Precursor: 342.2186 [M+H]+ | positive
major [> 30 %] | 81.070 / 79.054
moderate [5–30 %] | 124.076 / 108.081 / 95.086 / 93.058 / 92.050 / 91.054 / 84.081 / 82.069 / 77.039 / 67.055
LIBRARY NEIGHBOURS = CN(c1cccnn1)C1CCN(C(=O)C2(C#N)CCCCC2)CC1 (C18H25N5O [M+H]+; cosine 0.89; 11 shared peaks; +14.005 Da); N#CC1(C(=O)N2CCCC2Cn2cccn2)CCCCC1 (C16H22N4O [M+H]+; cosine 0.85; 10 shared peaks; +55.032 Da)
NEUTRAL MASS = 341.2103
CANDIDATE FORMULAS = C20H27N3O2 (+2.9 ppm), C12H32ClN7S (-4.5 ppm), C15H33FNO4P (-5.3 ppm), C10H31N9S2 (-9.0 ppm); 28 CHNOPSFCl formulas within 10 ppm
FORMULA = C20H27N3O2
PRECURSOR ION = C20H28N3O2+
FRAGMENTS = 124.076 C7H10NO+; 108.081 C7H10N+; 95.086 C7H11+; 93.058 C6H7N+; 81.070 C6H9+; 79.054 C6H7+; 77.039 C6H5+; 67.055 C5H7+
SMILES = COc1cccc(NC2CCN(C(=O)C3(C#N)CCCCC3)CC2)c1
INSTRUMENT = Bruker timsTOF Pro 2
COLLISION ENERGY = 60 eV
CCS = 184.5
